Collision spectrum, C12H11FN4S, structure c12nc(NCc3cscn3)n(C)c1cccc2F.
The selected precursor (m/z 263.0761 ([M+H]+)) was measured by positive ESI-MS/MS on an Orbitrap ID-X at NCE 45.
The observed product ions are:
44.979   2
70.995   23
98.006   100 [C4H4NS+]
116.016   36
164.062   6 [C8H7FN3+]
165.070   13 [C8H8FN3+]
166.078   24 [C8H9FN3+]
178.078   3 [C9H9FN3+]
263.077   4 [C12H12FN4S+]
